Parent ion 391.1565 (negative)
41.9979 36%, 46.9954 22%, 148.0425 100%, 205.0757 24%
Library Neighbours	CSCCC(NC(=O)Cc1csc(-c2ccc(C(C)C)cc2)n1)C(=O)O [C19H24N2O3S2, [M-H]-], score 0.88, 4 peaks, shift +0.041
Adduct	[M-H]-
Formula	C25H20N4O
Instrument	Orbitrap ID-X
Collision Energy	NCE 30%
